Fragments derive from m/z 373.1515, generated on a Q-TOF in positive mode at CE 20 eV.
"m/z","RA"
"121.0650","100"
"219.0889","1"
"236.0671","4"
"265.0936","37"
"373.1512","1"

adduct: [M+H]+
formula: C18H20N4O5
name: 2-(3-{1-[(4-methoxyphenyl)methyl]-5-oxopyrrolidine-3-amido}-1H-pyrazol-1-yl)acetic acid
smiles: C(c1ccc(OC)cc1)N1CC(C(=O)Nc2ccn(CC(=O)O)n2)CC1=O
